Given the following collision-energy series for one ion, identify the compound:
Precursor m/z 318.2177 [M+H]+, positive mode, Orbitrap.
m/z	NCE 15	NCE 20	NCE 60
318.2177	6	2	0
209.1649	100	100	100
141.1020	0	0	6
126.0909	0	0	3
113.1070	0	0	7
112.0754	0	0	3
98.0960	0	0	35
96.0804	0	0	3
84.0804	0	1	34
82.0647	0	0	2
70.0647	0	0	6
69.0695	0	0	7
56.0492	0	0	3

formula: C18H27N3O2
smiles: c1(OCC2CCN(C3CCCCNC3=O)CC2)ncccc1C
